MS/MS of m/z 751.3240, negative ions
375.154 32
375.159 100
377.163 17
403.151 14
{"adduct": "[2M-H]-", "formula": "C20H20N6O2", "instrument": "Bruker timsTOF Pro 2", "collision_energy": "60 eV", "ccs": "281.2"}
